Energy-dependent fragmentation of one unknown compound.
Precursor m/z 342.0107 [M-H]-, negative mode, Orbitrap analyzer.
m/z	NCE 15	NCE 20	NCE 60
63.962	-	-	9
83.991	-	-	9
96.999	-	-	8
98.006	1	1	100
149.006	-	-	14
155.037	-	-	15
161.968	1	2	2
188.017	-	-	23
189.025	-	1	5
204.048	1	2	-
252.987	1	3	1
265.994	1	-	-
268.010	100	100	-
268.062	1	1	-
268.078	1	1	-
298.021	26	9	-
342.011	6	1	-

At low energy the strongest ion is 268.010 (C11H10NO3S2-), but at high energy 98.006 (C4H4NS-) outgrows it.
Q: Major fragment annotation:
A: 298.021 C12H12NO4S2-; 268.010 C11H10NO3S2-; 98.006 C4H4NS-
Q: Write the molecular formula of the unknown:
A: C13H13NO6S2
Q: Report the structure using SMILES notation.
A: COc1cc(S(=O)(=O)Nc2ccsc2)cc(C(=O)O)c1OC
